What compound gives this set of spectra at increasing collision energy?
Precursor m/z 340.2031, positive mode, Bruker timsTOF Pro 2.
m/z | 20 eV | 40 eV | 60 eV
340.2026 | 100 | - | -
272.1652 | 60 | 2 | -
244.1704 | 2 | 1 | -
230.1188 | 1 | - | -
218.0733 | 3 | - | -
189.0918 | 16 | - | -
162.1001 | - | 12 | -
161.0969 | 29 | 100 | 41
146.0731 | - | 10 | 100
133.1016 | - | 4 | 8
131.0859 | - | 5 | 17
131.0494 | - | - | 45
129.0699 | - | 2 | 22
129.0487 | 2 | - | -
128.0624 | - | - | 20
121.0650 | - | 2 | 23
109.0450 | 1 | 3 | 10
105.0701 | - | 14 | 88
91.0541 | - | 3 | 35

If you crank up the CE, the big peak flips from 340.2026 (C20H26N3O2+) to 146.0731 (C8H8N3+).
Anyone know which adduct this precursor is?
[M+H]+
Which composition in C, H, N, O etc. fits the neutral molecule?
C20H25N3O2
In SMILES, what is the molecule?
COc1cc(C2(C(=O)N3CCCC(n4ccnc4)C3)CC2)ccc1C
